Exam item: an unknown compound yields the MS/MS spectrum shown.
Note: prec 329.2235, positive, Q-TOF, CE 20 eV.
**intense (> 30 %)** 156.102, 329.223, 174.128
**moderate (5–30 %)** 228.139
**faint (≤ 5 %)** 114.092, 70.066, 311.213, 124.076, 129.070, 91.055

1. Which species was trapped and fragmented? [M+H]+
2. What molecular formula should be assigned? C20H28N2O2
3. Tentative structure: CC(C)(C)C(=O)NCCC(=O)N1CCCC1C=Cc1ccccc1
